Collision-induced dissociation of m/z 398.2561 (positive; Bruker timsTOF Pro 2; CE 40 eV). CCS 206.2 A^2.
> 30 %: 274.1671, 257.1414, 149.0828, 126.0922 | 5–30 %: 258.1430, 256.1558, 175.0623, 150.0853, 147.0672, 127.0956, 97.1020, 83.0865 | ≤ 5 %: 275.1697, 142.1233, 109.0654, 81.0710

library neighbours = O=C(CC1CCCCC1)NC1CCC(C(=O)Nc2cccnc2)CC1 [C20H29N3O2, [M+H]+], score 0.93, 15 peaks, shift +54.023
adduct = [M+H]+
formula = C22H31N5O2
groups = amide, pyridine, pyrazole
smiles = Cc1n[nH]c2ncc(NC(=O)C3CCC(NC(=O)CC4CCCCC4)CC3)cc12
